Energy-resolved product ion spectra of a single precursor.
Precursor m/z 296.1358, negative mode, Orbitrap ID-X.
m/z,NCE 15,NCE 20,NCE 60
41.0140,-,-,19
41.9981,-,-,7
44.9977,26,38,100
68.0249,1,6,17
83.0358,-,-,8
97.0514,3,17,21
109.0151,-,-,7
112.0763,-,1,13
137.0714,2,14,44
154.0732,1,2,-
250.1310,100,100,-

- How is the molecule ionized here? [M+HCOO]-
- Which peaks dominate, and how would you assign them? 250.1310 C11H16N5O2-, 112.0763 C6H10NO-, 97.0514 C3H5N4-, 68.0249 C2H2N3-
- What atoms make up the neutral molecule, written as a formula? C11H17N5O2
- Predicted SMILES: CNC(=O)Cn1cnc(NC(=O)CCC2CC2)n1
